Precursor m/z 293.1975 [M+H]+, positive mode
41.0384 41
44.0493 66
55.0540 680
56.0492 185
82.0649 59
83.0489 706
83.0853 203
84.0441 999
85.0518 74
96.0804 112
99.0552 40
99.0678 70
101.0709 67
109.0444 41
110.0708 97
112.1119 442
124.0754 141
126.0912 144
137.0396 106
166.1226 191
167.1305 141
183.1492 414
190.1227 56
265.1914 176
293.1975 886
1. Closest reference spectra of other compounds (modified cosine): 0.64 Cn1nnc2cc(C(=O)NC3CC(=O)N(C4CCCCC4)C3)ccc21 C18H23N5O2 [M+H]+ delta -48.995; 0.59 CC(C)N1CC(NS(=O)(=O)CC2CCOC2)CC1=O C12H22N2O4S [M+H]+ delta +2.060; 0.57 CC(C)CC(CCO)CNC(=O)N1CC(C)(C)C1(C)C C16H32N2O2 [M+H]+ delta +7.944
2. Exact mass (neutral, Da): 292.1899
3. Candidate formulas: C15H24N4O2 (+1.0 ppm), C8H24N10S (-1.3 ppm), C10H25ClN8 (+3.9 ppm), C13H29N2O3P (-4.6 ppm); 6 CHNOPSFCl formulas within 5 ppm
4. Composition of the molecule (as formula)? C15H24N4O2
5. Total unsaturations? 6
6. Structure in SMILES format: O=C1C(n2cc(CCCO)nn2)CCN1C1CCCCC1
7. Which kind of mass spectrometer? Orbitrap ID-X
8. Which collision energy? merged NCE 20/30/60
